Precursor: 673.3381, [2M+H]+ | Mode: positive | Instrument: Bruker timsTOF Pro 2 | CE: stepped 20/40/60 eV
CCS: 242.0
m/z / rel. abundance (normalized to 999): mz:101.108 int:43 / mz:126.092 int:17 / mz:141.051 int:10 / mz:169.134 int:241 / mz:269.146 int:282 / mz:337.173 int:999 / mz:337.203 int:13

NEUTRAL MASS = 336.1649
FORMULA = C18H22F2N2O2
FRAGMENTS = 337.173 C18H23F2N2O2+; 269.146 C14H19F2N2O+; 169.134 C9H17N2O+; 101.108 C5H13N2+
SMILES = O=C(CCc1cccc(F)c1F)N1CCCN(C(=O)C2CC2)CC1
